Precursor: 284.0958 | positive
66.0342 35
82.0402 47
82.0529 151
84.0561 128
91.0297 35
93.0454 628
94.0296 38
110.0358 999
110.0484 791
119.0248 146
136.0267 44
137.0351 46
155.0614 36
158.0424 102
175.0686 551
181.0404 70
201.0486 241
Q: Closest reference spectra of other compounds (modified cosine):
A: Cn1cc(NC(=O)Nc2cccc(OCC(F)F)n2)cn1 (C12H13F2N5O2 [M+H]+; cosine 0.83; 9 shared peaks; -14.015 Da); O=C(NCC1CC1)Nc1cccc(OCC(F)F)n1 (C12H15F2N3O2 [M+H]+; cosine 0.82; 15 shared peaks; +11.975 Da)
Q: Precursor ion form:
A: [M+H]+
Q: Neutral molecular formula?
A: C11H11F2N5O2
Q: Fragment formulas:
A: 201.0486 C8H7F2N2O2+; 175.0686 C7H9F2N2O+; 158.0424 C7H6F2NO+; 84.0561 C3H6N3+; 82.0529 C4H6N2+
Q: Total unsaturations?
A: 8
Q: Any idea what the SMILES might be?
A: O=C(Nc1cn[nH]c1)Nc1cccc(OCC(F)F)n1
Q: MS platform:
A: Bruker timsTOF Pro 2
Q: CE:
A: 40 eV
Q: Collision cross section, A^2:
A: 162.3
